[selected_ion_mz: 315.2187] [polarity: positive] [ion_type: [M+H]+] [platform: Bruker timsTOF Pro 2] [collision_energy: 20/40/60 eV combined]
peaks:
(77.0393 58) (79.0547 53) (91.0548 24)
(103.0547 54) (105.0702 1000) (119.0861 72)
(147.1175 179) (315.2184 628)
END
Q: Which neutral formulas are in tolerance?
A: C10H28ClFN8 (+1.5 ppm), C18H26N4O (+2.4 ppm), C16H31N2O2P (-2.8 ppm), C18H34S2 (+3.9 ppm), C17H30O5 (+6.7 ppm); 13 CHNOPSFCl formulas within 10 ppm
Q: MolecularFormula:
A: C18H26N4O
Q: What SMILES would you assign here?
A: CC(C)Cc1ccccc1CN1CCC(O)(Cn2ccnn2)C1
